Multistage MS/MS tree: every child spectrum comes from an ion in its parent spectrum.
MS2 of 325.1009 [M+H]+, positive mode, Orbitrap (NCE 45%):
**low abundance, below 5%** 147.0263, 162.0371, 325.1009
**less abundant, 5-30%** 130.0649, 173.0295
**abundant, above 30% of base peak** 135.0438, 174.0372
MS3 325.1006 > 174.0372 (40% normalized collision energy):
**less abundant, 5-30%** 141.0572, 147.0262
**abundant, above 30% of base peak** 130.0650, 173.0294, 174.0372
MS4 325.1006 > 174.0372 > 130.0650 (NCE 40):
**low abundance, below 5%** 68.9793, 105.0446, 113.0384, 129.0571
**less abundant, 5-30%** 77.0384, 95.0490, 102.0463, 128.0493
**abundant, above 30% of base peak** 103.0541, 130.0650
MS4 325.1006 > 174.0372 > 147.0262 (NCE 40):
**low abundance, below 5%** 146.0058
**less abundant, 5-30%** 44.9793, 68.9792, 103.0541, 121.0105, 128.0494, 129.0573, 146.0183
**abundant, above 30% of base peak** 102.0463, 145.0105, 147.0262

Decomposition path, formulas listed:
C18H17N2O2S+ -(C8H9NO2)-> C10H8NS+ -(CS)-> C9H8N+
C18H17N2O2S+ -(C8H9NO2)-> C10H8NS+ -(CHN)-> C9H7S+
Q: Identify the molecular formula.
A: C18H16N2O2S
Q: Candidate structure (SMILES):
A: C(NC(=O)c1ccccc1OC)c1cccnc1-c1cccs1
